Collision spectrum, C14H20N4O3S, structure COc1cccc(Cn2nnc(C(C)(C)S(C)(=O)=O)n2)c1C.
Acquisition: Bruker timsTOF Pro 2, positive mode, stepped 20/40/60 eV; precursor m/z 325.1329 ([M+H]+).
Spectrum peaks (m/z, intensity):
135.0810  1.00 / 105.0704  0.58 / 79.0547  0.15 / 77.0391  0.13 / 103.0547  0.11 / 107.0860  0.03 / 91.0547  0.03 / 189.1278  0.02 / 159.0808  0.02
CCS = 176.1
